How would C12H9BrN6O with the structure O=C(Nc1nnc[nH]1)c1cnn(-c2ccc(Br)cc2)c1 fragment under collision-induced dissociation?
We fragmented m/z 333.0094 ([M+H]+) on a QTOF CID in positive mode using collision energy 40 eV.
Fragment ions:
142.053 24
170.048 19
181.961 2
193.961 4
220.971 3
221.956 3
248.966 100
Ion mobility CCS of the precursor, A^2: 175.2
